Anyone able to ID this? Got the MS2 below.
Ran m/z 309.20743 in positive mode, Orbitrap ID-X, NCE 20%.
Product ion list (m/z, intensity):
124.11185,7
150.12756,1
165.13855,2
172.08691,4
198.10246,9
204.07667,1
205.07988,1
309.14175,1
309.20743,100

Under [M+H]+, neutral M equals 309.20743 - 1.0073 = 308.2002 Da.
Considering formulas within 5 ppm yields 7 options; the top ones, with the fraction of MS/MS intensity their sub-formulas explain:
C19H24N4 +0.2 ppm, 90%
C9H22F2N10 +1.5 ppm, 90%
C16H25FN4O -3.5 ppm, 41%
Parsimony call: C19H24N4 (+0.2 ppm, RDBE 10) beats C9H22F2N10, which covers the fragments equally but needs more heteroatom kinds.
Product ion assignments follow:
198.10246 C12H12N3+, loss of C7H13N
172.08691 C10H10N3+, loss of C9H15N
124.11185 C8H14N+, loss of C11H11N3
Candidate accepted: Cc1nnc(N2CC(N3CC4CCCC4C3)C2)c2ccccc12, C19H24N4.
